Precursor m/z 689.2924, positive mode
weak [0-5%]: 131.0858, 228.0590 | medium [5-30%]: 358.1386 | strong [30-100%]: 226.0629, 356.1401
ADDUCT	[2M+Na]+
FORMULA	C17H23N3O2S
FRAGMENTS	356.1401 C17H23N3NaO2S+, 228.0590 C12H10N3S+
SMILES	Cc1ccc2c(c1)CCC2NS(=O)(=O)c1cnn(CC(C)C)c1
INSTRUMENT	Bruker timsTOF Pro 2
COLLISION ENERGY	40 eV
CCS	267.5
